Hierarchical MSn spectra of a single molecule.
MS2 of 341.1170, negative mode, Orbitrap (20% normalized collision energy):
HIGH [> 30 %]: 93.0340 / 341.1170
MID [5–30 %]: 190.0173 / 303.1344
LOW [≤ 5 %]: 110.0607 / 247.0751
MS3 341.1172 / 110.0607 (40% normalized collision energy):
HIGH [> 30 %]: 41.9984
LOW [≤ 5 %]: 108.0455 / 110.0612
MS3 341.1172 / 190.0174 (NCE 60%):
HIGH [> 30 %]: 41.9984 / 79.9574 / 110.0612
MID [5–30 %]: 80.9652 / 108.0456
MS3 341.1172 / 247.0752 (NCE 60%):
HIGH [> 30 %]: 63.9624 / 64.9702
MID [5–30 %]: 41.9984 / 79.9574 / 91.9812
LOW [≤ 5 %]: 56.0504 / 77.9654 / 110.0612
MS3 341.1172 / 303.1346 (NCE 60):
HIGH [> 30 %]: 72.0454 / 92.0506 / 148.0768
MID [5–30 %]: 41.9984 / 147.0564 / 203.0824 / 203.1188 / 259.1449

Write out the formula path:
C15H21N2O5S-, minus C9H13NO4S gives C6H8NO-
C15H21N2O5S-, minus C9H13NO gives C6H8NO4S-
C15H21N2O5S-, minus C6H6O gives C9H15N2O4S-
1. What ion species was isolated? [M-H]-
2. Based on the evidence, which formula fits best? C15H22N2O5S
3. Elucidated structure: C1CC(C(=O)O)CCN1S(=O)(=O)N(C)CCOc1ccccc1
